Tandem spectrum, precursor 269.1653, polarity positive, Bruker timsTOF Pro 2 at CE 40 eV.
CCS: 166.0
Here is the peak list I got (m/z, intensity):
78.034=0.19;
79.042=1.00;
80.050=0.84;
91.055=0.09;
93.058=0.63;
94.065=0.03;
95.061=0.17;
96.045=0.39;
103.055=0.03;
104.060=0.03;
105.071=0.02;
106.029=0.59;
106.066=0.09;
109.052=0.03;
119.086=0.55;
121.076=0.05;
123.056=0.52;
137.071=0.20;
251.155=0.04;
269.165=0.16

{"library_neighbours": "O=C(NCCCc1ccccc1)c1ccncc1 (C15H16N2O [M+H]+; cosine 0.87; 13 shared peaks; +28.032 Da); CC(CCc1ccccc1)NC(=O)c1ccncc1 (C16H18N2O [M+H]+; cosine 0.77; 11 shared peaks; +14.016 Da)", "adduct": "[M+H]+", "neutral_mass": "268.1576", "candidate_formulas": "C17H20N2O (+1.7 ppm), C15H25O2P (-4.4 ppm), C12H20F4N2 (+6.6 ppm); 14 CHNOPSFCl formulas within 10 ppm", "formula": "C17H20N2O", "diagnostic_ions": "91.055 = benzyl/tropylium", "smiles": "Cc1ccc(CCCNC(=O)c2ccncc2)c(C)c1", "name": "N-[3-(2,4-dimethylphenyl)propyl]pyridine-4-carboxamide"}
